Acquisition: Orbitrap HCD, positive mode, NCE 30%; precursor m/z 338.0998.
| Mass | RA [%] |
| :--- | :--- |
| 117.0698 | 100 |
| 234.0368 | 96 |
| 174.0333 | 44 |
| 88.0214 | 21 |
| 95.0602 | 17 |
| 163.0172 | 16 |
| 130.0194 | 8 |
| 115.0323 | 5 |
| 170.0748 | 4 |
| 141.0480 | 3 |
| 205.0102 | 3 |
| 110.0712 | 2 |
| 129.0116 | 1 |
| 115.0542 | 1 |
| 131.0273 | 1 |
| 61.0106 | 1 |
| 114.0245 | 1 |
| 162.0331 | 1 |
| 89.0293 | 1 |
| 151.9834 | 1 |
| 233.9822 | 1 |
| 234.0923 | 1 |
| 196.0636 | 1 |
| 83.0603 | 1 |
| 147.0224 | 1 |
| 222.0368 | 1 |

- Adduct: [M+H]+
- State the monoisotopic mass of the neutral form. 337.0919
- What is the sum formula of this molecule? C15H19N3O2S2
- Precursor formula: C15H20N3O2S2+
- Peak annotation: 234.0368 C7H12N3O2S2+; 174.0333 C5H8N3O2S+; 170.0748 C7H12N3S+; 117.0698 C9H9+; 88.0214 C3H6NS+
- Structural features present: sulfonamide, thioether, benzene ring, imidazole
- Structure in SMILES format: C1CC(c2ccccc2)SCCN1S(=O)(=O)c1cn(C)cn1
